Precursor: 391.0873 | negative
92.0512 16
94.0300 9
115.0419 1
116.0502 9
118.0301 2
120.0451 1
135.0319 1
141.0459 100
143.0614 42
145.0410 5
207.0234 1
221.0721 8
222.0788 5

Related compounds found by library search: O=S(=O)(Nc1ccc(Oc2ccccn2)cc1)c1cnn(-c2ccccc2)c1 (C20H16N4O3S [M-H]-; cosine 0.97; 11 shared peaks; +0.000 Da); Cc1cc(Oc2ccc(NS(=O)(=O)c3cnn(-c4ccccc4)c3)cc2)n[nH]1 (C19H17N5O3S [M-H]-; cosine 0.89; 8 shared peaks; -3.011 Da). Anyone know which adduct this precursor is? [M-H]-. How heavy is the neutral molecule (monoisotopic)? 392.0943. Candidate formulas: C20H16N4O3S (+0.7 ppm), C17H23ClFO5P (-2.5 ppm), C14H21ClN4O5S (+6.3 ppm), C16H20Cl2F2N4O (-9.3 ppm), C13H23ClF2N2O5S (-9.8 ppm); 185 CHNOPSFCl formulas within 10 ppm. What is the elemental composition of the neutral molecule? C20H16N4O3S. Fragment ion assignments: 143.0614 C9H7N2-; 141.0459 C9H5N2-; 94.0300 C5H4NO-; 92.0512 C6H6N-. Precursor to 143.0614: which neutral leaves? C11H8N2O3S. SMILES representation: O=S(=O)(Nc1ccc(Oc2ccncc2)cc1)c1cnn(-c2ccccc2)c1. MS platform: Bruker timsTOF Pro 2. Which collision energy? 60 eV. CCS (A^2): 197.1.
